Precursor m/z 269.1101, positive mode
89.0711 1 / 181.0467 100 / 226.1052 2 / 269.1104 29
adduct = [M+H]+
neutral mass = 268.1023
candidate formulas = C13H14F2N2O2 (+1.8 ppm), C18H17Cl (+3.5 ppm), C12H19ClF2O2 (-5.0 ppm), C16H13FN2O (+6.1 ppm), C7H17ClN6O3 (-8.4 ppm); 20 CHNOPSFCl formulas within 10 ppm
formula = C13H14F2N2O2
fragments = 181.0467 C10H7F2O+
smiles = CCN1C(=O)NC2CC1(C)Oc1c(F)cc(F)cc12
name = 10-ethyl-4,6-difluoro-9-methyl-8-oxa-10,12-diazatricyclo[7.3.1.0,2,7]trideca-2,4,6-trien-11-one
instrument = Bruker timsTOF Pro 2
collision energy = 20 eV
ccs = 154.7
